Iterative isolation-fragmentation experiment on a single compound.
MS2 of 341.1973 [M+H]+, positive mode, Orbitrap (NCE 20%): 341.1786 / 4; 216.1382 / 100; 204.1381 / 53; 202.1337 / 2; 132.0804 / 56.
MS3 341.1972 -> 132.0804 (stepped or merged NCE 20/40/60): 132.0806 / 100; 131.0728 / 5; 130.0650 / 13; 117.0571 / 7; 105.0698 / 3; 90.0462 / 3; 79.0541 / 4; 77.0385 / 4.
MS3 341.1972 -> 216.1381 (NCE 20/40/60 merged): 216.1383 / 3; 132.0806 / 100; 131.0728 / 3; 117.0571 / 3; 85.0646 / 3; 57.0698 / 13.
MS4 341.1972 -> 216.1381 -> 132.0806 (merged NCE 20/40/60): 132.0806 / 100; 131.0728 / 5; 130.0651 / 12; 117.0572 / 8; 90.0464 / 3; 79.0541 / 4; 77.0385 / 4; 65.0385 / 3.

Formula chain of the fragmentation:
C19H25N4O2+ -(C10H15N3O2)-> C9H10N+
C19H25N4O2+ -(C5H7N3O)-> C14H18NO+ -(C5H8O)-> C9H10N+
formula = C19H24N4O2
smiles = CC(C)CC(=O)N1CCc2cc(CNC(=O)c3ccnn3C)ccc21
name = 1-METHYL-N-{[1-(3-METHYLBUTANOYL)-2,3-DIHYDRO-1H-INDOL-5-YL]METHYL}-1H-PYRAZOLE-5-CARBOXAMIDE
